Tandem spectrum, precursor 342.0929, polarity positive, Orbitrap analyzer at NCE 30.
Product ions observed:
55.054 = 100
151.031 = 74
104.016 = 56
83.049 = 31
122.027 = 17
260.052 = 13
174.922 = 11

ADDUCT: [M+H]+
NEUTRAL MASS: 341.0852
FORMULA: C16H20ClNO3S
GROUPS: amide, sulfone, benzene ring, aryl chloride
SMILES: O=C(C1CCC1)N1CCC(c2ccccc2Cl)S(=O)(=O)CC1
